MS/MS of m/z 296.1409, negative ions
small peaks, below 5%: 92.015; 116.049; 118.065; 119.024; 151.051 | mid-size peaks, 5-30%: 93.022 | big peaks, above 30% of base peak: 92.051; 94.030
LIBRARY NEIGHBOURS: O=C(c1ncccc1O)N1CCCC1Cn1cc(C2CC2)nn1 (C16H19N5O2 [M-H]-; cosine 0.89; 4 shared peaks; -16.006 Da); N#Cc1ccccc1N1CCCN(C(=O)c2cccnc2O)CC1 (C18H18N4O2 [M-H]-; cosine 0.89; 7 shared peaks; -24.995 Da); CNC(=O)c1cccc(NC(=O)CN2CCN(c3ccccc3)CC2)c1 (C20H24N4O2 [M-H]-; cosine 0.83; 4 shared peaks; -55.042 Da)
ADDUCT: [M-H]-
FORMULA: C17H19N3O2
PRECURSOR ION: C17H18N3O2-
GROUPS: amide, aniline nitrogen, benzene ring, pyridine, piperidine
SMILES: O=C(c1cccnc1O)N1CCCC(Nc2ccccc2)C1
NAME: 3-[3-(phenylamino)piperidine-1-carbonyl]pyridin-2-ol
INSTRUMENT: Bruker timsTOF Pro 2
COLLISION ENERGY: 60 eV
CCS: 172.1
